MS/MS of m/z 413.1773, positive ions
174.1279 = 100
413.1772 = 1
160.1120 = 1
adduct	[M]+
formula	C22H27N3O3S
smiles	Cc1cc(C)c2c(c1)N(CC(=O)N1c3ccc(S(N)(=O)=O)cc3CC1C)CCC2
instrument	Orbitrap ID-X
collision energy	NCE 15
